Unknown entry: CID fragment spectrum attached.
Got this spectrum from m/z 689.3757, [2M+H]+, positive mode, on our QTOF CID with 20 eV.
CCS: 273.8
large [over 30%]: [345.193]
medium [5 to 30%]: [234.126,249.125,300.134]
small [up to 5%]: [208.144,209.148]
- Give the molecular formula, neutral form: C18H24N4O3
- Structure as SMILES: CCN1C(=O)CC(C(=O)NCc2occc2C)C1c1cnn(C)c1C
